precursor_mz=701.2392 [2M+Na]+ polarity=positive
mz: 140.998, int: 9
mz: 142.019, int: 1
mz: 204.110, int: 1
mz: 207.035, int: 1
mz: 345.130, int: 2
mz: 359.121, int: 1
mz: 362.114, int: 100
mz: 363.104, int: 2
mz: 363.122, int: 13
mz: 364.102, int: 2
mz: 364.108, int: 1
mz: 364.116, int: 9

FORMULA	C15H21N3O4S
GROUPS	sulfone; tertiary amine; furan
SMILES	CCCCN(Cc1nc(-c2ccoc2)no1)C1CCS(=O)(=O)C1
INSTRUMENT	Bruker timsTOF Pro 2
COLLISION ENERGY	40 eV
CCS	247.2
